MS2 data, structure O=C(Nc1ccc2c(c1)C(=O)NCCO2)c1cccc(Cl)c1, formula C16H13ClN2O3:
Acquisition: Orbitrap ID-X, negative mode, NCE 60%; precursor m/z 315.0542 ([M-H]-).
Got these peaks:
41.9980 ... 1000 CNO-, 133.0527 ... 49, 134.0240 ... 49, 148.0396 ... 67, 159.0188 ... 71, 160.0394 ... 282, 161.0345 ... 73, 184.0400 ... 44
